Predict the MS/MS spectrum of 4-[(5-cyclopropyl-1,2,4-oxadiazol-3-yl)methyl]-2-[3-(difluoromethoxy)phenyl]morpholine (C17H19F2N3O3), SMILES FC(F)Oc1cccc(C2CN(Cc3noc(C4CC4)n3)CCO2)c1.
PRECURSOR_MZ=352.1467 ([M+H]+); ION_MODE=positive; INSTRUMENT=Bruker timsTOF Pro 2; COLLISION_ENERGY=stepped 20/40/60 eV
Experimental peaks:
INTENSE	242.0996 [C12H14F2NO2+]
MODERATE	103.0547 [C8H7+]	121.0651 [C8H9O+]	157.0464 [C8H7F2O+]	212.0888 [C11H12F2NO+]	284.1210 [C13H16F2N3O2+]	352.1472 [C17H20F2N3O3+]
FAINT	115.0546 [C9H7+]	116.0512	117.0703 [C9H9+]	129.0584	183.0571
Collision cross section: 186.8
